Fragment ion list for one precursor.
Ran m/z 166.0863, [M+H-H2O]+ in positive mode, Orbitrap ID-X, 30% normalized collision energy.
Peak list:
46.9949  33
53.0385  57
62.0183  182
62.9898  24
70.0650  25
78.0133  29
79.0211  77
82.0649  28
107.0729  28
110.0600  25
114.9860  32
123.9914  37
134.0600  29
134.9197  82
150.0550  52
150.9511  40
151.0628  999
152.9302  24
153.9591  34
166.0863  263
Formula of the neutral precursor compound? C9H13NO3. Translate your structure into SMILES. O=C(O)C1(C(=O)NC2CC2)CCC1.
